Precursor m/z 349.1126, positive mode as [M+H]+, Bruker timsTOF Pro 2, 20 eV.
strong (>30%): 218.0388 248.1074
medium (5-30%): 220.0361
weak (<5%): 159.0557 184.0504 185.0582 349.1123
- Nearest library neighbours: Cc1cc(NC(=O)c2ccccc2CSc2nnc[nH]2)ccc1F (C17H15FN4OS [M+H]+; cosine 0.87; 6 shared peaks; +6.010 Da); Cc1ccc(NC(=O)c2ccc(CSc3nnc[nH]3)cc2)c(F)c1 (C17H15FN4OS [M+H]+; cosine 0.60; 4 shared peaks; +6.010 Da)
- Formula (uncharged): C19H16N4OS
- Main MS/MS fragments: 248.1074 C17H14NO+; 218.0388 C10H8N3OS+
- Identity: N-(3-ethynylphenyl)-N-methyl-2-[(4H-1,2,4-triazol-3-ylsulfanyl)methyl]benzamide
- SMILES: C#Cc1cccc(N(C)C(=O)c2ccccc2CSc2nnc[nH]2)c1
